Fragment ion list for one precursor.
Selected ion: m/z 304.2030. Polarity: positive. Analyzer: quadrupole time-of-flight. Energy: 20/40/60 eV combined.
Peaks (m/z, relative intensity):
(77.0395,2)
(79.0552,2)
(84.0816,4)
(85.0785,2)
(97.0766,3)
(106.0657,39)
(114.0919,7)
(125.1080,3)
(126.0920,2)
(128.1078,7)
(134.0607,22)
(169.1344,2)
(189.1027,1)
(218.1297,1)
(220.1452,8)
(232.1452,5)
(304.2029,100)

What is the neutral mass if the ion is [M+H]+? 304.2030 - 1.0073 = 303.1957 Da.
Candidate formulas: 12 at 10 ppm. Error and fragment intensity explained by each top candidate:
C10H25N9S +1.2 ppm, 41%
C17H25N3O2 +3.5 ppm, 90%
C12H23F2N7 -8.5 ppm, 41%
C10H22FN9O +8.5 ppm, 71%
The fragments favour C17H25N3O2 (+3.5 ppm; RDBE 7).
Fragment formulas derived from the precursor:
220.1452 C12H18N3O+, loss of C5H8O
134.0607 C8H8NO+, loss of C9H18N2O
128.1078 C7H14NO+, loss of C10H12N2O
114.0919 C6H12NO+, loss of C11H14N2O
106.0657 C7H8N+, loss of C10H18N2O2
Annotation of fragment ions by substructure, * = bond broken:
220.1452 *N1CCN(Cc2ccc(C(N)=O)cc2)CC1
134.0607 *Cc1ccc(C(N)=O)cc1
Best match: NC(=O)c1ccc(CN2CCN(C3CCOCC3)CC2)cc1 [C17H25N3O2]
